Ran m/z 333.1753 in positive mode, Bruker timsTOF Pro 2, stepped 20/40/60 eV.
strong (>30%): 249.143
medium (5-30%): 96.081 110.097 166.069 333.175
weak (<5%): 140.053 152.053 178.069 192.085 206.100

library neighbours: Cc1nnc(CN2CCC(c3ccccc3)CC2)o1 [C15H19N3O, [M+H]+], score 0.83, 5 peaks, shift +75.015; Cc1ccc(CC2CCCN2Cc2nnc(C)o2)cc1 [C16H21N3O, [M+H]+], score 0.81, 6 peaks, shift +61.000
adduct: [M+H]+
formula: C17H24N4OS
precursor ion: C17H25N4OS+
groups: tertiary amine; piperidine; thiazole
smiles: Cc1nnc(C(C)N2CCCC(c3nc4c(s3)CCCC4)C2)o1
name: 2-{1-[1-(5-methyl-1,3,4-oxadiazol-2-yl)ethyl]piperidin-3-yl}-4,5,6,7-tetrahydro-1,3-benzothiazole
